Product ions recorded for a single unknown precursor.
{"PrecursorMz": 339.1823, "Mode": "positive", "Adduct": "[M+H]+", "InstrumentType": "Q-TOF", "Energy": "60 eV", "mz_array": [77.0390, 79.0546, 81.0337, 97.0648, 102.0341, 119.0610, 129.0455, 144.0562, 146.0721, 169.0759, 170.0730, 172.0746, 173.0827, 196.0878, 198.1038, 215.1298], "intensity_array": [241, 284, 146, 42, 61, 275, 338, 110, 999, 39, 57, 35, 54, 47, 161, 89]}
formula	C19H22N4O2
groups	amide; aniline nitrogen; benzene ring; pyrrolidine
smiles	c1(NC(=O)C2CC3CCC2O3)nc2ccccc2nc1N1CCCC1
